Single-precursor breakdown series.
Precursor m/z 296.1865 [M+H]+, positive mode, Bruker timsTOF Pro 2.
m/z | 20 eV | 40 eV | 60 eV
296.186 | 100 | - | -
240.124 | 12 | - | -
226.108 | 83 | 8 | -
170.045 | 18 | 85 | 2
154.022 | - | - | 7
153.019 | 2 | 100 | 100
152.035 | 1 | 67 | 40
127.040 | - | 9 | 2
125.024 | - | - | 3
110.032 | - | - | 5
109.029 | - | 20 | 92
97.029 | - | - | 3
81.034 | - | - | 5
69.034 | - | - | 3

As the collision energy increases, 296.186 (C16H26NO4+) gives way to 153.019 (C7H5O4+) as the dominant ion.
formula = C16H25NO4
smiles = Cc1cc(C(=O)N(CC(C)C)CC(C)(C)C)oc1C(=O)O
name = 5-[(2,2-dimethylpropyl)(2-methylpropyl)carbamoyl]-3-methylfuran-2-carboxylic acid
